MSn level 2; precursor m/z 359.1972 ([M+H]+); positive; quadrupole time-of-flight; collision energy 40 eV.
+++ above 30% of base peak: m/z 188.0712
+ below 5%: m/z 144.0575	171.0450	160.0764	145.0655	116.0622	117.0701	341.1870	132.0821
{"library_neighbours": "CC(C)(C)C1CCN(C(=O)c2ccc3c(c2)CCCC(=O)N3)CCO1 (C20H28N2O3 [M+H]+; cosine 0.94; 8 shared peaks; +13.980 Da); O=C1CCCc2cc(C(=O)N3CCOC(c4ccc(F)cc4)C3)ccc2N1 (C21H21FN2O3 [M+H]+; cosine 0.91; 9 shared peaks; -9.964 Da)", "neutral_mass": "358.1893", "candidate_formulas": "C20H26N2O4 (+1.9 ppm), C16H33F2O2PS (-2.2 ppm), C17H33ClF2OS (-2.6 ppm), C15H27ClN6O2 (+4.2 ppm), C16H22N8O2 (+9.4 ppm); 55 CHNOPSFCl formulas within 10 ppm", "formula": "C20H26N2O4", "fragments": "188.0712 C11H10NO2+", "smiles": "CC1CN(C(=O)c2ccc3c(c2)CCCC(=O)N3)CC2(CCOCC2)O1"}
